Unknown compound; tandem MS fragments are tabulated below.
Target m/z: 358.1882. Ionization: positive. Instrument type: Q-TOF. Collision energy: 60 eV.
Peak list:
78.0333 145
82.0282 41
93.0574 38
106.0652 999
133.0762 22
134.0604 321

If [M+H]+ is correct, the neutral compound is 358.1882 - 1.0073 = 357.1809 Da.
44 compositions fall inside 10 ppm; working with C18H23N5O3 (+2.3 ppm; RDBE 10).
With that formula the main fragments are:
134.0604 C8H8NO+, loss of C10H16N4O2
106.0652 C7H8N+, loss of C11H16N4O3
93.0574 C6H7N+, loss of C12H17N4O3
82.0282 C4H4NO+, loss of C14H20N4O2
78.0333 C5H4N+, loss of C13H20N4O3
Hence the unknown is Cn1c(N2CCC(NC(=O)CCc3ccccn3)C2)cc(=O)n(C)c1=O, corresponding to C18H23N5O3.
A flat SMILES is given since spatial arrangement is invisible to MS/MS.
